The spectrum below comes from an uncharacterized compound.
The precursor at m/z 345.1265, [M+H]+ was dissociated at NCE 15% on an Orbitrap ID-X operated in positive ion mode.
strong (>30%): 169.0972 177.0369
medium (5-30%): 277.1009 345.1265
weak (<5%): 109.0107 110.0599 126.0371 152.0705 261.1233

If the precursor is [M+H]+, then M = 345.1265 - 1.0073 = 344.1192 Da.
Even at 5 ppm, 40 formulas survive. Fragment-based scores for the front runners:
C18H20N2O3S -0.7 ppm, 100%
C9H22FN6O3PS -1.0 ppm, 100%
C15H21FN2O4S -4.0 ppm, 100%
Rather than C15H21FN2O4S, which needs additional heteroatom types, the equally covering C18H20N2O3S is selected (-0.7 ppm, RDBE 10).
Fragment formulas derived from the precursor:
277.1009 C14H17N2O2S+, loss of C4H4O
177.0369 C10H9OS+, loss of C8H12N2O2
169.0972 C8H13N2O2+, loss of C10H8OS
Taken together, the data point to Cc1noc(C)c1CCC(=O)NCC(c1ccsc1)c1ccco1 (C18H20N2O3S).
